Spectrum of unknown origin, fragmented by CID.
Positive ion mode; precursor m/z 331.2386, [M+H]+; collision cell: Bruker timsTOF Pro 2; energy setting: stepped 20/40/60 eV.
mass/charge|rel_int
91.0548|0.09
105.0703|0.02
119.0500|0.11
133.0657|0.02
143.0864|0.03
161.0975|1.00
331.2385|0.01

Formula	C20H30N2O2
Groups	amide, tertiary amine, benzene ring, piperidine
Smiles	CCCC(=O)NC1CCCN(Cc2ccc3c(c2)CC(C)(C)O3)C1
